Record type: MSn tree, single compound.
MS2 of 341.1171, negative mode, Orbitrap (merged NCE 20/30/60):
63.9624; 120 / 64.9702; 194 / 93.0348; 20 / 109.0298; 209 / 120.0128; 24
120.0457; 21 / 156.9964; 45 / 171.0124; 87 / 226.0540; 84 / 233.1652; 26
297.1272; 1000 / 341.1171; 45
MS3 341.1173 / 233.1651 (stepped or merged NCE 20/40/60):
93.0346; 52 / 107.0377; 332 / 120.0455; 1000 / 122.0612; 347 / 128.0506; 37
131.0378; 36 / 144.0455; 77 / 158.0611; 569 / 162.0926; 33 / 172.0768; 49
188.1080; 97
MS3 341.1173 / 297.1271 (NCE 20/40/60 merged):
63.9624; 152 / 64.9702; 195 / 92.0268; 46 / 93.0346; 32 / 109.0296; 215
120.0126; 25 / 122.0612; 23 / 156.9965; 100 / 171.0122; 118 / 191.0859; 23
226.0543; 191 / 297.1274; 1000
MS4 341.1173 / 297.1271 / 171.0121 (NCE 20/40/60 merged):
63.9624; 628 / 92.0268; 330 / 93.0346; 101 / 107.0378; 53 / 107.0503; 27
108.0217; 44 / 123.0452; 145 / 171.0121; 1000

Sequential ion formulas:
C15H21N2O5S-, minus CO2 gives C14H21N2O3S-, minus C7H14N2 gives C7H7O3S-
Q: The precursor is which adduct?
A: [M-H]-
Q: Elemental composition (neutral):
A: C15H22N2O5S
Q: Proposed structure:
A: COc1ccc(C(=O)O)c(S(=O)(=O)NCC2CC(N(C)C)C2)c1
